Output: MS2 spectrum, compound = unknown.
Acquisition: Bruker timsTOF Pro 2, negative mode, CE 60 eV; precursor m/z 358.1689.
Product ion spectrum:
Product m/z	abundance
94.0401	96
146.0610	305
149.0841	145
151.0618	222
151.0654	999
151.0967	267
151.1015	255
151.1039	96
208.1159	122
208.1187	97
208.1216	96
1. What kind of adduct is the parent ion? [M-H]-
2. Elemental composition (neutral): C18H22FN5O2
3. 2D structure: CNC(=O)c1nc(C2CCN(C(=O)C(C)c3ccccc3F)CC2)n[nH]1
